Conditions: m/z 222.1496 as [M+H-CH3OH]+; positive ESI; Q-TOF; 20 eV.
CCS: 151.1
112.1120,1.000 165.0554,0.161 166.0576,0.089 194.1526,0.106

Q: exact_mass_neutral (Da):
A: 253.1678
Q: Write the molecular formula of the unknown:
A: C14H23NO3
Q: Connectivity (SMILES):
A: COC(=O)C1(NC(=O)C2CCC2)CCC(C)CC1
